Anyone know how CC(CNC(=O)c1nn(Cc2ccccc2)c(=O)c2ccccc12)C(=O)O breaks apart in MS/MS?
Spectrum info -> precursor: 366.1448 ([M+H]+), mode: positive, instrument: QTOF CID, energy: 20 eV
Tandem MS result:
366.1456  41 | 348.1351  37 | 292.1086  100 | 288.0984  2
281.0929  6 | 263.0818  46 | 91.0551  13 | 69.0346  5
Collision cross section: 186.0
